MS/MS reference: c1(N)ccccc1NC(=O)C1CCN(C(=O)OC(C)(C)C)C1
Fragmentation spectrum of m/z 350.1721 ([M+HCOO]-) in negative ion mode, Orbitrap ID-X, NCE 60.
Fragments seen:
- LOW ABUNDANCE: 73.065 [C4H9O-] 133.040 [C7H5N2O-] 143.061 [C9H7N2-] 187.087 [C11H11N2O-]
- LESS ABUNDANT: 44.998 [CHO2-] 57.034 [C3H5O-] 96.045 [C5H6NO-] 186.103 [C11H12N3-]
- ABUNDANT: 41.998 [CNO-] 107.061 [C6H7N2-] 204.113 [C11H14N3O-]
